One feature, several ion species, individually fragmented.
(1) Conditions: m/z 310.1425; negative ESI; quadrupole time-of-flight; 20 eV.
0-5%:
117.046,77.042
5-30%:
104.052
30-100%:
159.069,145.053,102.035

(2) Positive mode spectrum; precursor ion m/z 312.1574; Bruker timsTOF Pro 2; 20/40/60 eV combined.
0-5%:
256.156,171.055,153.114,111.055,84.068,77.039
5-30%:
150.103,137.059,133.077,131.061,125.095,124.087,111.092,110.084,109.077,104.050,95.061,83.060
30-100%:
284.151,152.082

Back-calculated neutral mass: 311.1498 from 310.1425 as [M-H]-; 311.1501 from 312.1574 as [M+H]+.
Q: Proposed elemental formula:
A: C15H17N7O
Q: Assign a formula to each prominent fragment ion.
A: from the [M+H]+ precursor, 152.082 C7H10N3O+, 124.087 C6H10N3+, 111.092 C6H11N2+, 110.084 C6H10N2+, 109.077 C6H9N2+
Q: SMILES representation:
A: C(C(=O)Nc1c(C)nn(C)c1C)n1nnc(-c2ccccc2)n1
